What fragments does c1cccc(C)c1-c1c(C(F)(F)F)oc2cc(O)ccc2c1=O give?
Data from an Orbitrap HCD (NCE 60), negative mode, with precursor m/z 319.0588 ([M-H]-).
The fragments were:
68.9952 36
91.0183 100
135.0081 95
232.0521 52
235.0392 23
249.0548 15
301.0474 59
319.0580 50
